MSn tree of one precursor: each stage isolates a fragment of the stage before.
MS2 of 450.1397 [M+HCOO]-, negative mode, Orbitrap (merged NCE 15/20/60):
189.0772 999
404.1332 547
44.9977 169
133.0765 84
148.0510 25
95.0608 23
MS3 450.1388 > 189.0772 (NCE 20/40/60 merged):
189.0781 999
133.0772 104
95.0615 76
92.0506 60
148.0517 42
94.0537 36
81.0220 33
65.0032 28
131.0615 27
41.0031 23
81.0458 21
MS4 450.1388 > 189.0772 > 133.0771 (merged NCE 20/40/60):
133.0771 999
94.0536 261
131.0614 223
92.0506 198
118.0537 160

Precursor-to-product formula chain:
C20H19F3N5O4- -(C11H10F3NO3)-> C9H9N4O- -(CN2O)-> C8H9N2-
Formula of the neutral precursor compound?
C19H18F3N5O2
Output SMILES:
C(Cn1nc(-n2nc(C)cc2C)ccc1=O)NC(=O)c1cccc(C(F)(F)F)c1
